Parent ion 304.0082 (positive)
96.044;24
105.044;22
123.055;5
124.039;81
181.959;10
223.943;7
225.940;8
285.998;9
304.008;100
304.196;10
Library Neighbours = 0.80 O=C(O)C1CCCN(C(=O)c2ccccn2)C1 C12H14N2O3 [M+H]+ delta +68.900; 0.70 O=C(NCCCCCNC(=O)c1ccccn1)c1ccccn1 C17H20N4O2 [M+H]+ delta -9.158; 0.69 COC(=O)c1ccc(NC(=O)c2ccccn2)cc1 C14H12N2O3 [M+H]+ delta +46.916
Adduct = [M+H]+
Formula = C13H10BrN3O
Fragments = 285.998 C13H9BrN3+; 181.959 C7H5BrN+; 123.055 C6H7N2O+; 105.044 C6H5N2+
Smiles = O=C(NN=Cc1cccc(Br)c1)c1ccccn1
Instrument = Orbitrap ID-X
Collision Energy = NCE 20
